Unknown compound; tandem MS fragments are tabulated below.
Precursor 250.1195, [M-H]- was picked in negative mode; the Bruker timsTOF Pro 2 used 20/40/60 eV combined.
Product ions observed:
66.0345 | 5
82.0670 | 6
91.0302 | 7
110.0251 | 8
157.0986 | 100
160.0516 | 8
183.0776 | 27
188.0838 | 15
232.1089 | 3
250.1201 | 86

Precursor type [M-H]-; M(neutral) = 250.1195 + 1.0073 = 251.1268 Da.
9 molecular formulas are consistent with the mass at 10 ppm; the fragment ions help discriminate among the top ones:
C10H19F2N3S 0.0 ppm, 21%
C12H17N3O3 -0.9 ppm, 100%
C7H18ClN7O +2.6 ppm, 40%
C9H18FN3O4 -5.4 ppm, 70%
Fragment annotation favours C12H17N3O3, with a -0.9 ppm error and RDBE of 6.
Subformula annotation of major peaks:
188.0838 C10H10N3O-, loss of C2H6O2
183.0776 C8H11N2O3-, loss of C4H5N
160.0516 C8H6N3O-, loss of C4H10O2
157.0986 C7H13N2O2-, loss of C5H3NO
110.0251 C5H4NO2-, loss of C7H12N2O
Candidate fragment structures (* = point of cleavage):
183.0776 *C(=O)N1CCCC1(COC)C(N)=O
157.0986 *N1CCCC1(COC)C(N)=O
The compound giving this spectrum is 2-(methoxymethyl)-1-(1H-pyrrole-3-carbonyl)pyrrolidine-2-carboxamide, C12H17N3O3, SMILES COCC1(C(N)=O)CCCN1C(=O)c1cc[nH]c1.
